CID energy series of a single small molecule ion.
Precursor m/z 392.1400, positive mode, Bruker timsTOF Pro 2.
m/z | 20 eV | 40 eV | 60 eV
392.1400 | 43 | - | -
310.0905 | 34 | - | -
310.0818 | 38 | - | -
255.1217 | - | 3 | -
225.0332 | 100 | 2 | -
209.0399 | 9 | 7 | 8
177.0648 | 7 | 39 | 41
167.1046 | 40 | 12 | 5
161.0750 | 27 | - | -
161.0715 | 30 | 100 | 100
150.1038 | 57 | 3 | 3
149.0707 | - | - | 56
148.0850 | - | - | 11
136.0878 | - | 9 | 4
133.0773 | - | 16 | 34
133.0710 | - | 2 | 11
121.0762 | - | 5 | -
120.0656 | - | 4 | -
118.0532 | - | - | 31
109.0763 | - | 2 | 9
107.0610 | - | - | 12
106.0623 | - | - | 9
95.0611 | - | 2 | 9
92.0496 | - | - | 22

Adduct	[M+H]+
Fragments	161.0715 C9H9N2O+; 149.0707 C8H9N2O+; 133.0773 C8H9N2+; 118.0532 C7H6N2+; 107.0610 C6H7N2+; 92.0496 C6H6N+
Formula	C17H21N5O4S
Smiles	Cn1cc(C2OCCC2NS(=O)(=O)c2ccc3c(c2)n(C)c(=O)n3C)cn1
